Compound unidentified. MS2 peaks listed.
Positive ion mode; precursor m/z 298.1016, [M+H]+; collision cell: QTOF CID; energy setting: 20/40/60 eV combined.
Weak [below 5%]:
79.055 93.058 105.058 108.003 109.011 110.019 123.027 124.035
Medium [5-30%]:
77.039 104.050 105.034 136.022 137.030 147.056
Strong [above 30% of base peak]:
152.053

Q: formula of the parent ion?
C16H16N3OS+
For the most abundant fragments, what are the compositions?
152.053 C8H10NS+; 147.056 C8H7N2O+; 137.030 C7H7NS+; 136.022 C7H6NS+; 124.035 C7H8S+; 105.058 C7H7N+; 104.050 C7H6N+; 77.039 C6H5+
Deduce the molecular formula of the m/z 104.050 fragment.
C7H6N+
Mass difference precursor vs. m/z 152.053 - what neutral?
C8H6N2O
Can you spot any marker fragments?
77.039 = phenyl
From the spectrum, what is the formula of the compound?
C16H15N3OS
Which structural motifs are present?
aniline nitrogen; thioether; benzene ring
Identify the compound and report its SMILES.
CSc1cccc(NCc2nnc(-c3ccccc3)o2)c1
